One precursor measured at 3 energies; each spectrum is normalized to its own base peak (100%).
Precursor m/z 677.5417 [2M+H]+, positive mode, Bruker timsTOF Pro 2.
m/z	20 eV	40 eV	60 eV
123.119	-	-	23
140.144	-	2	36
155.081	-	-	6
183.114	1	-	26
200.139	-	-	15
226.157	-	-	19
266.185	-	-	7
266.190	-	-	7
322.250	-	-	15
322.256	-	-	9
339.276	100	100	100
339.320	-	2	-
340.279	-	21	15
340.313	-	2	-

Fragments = 339.276 C18H35N4O2+; 322.250 C18H32N3O2+; 226.157 C11H20N3O2+; 200.139 C9H18N3O2+; 183.114 C9H15N2O2+; 140.144 C9H18N+; 123.119 C9H15+
Formula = C18H34N4O2
Smiles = CN(C)C(=O)N1CCC(C(=O)NC2CC(C)(C)NC(C)(C)C2)CC1
